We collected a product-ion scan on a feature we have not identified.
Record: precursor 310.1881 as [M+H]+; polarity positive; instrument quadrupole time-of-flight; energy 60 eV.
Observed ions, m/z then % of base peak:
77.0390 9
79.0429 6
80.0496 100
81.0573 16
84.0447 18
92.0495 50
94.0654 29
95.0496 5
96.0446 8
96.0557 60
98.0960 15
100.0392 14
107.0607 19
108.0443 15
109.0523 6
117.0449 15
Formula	C14H23N5O3
Groups	methoxy; urea; morpholine; pyrrolidine
Smiles	COC1CN(C(=O)N2CC(C)OC(C)C2)CC1c1c[nH]nn1
